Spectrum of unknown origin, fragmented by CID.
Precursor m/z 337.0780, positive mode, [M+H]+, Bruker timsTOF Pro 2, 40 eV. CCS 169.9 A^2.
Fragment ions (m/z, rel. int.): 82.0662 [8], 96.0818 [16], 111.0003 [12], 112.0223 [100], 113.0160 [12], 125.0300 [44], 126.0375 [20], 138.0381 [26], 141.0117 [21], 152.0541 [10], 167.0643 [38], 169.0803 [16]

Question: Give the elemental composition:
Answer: C16H17ClN2O2S
Question: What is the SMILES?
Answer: O=C(COc1ccc(Cl)cc1)N1CCC(c2nccs2)CC1
